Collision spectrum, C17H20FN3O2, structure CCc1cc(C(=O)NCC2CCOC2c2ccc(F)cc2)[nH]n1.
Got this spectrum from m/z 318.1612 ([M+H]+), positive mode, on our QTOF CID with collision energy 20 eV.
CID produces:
- HIGH (> 30 %): 123.0556; 152.0823
- MID (5–30 %): 140.0825; 161.0762
- LOW (≤ 5 %): 179.0874
CCS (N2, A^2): 177.3
